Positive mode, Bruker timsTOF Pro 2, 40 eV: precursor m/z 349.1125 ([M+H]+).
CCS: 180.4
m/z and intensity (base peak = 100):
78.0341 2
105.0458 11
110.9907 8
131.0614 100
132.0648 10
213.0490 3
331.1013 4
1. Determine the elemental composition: C19H16N4OS
2. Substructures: amide; aniline nitrogen; benzene ring; pyridine; thiophene; imidazole
3. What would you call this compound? N-{2-[({imidazo[1,2-a]pyridin-2-yl}methyl)amino]phenyl}thiophene-2-carboxamide
4. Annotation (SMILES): O=C(Nc1ccccc1NCc1cn2ccccc2n1)c1cccs1
